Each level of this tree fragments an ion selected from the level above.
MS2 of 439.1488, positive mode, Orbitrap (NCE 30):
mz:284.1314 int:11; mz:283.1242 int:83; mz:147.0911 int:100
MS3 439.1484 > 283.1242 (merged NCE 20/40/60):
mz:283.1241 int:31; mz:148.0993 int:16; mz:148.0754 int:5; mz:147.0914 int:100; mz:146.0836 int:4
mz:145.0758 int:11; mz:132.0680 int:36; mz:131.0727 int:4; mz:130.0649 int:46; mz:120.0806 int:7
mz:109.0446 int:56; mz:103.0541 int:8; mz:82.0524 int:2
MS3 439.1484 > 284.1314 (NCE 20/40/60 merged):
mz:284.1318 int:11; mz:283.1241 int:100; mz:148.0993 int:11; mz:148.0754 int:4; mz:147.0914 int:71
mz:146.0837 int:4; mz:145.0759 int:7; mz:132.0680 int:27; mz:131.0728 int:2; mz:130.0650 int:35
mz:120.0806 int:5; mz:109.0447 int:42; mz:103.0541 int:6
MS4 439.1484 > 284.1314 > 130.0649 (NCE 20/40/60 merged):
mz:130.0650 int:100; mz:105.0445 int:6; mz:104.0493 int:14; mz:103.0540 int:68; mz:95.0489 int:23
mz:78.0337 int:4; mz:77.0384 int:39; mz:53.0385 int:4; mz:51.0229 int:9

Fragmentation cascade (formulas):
C24H24FN2O3S+ -(C7H8O2S)-> C17H16FN2O+
ADDUCT: [M+H]+
FORMULA: C24H23FN2O3S
SMILES: c1cc(F)ccc1CC(=O)Nc1ccc2c(c1)CCCN2S(=O)(=O)c1ccc(C)cc1
NAME: 2-(4-fluorophenyl)-N-[1-(4-methylbenzenesulfonyl)-1,2,3,4-tetrahydroquinolin-6-yl]acetamide
